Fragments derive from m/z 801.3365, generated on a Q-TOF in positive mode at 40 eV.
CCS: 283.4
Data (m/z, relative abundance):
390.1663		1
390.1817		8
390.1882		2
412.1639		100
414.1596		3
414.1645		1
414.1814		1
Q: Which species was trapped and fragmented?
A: [2M+Na]+
Q: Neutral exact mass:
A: 389.1739
Q: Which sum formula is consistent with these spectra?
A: C23H23N3O3
Q: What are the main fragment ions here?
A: 412.1639 C23H23N3NaO3+
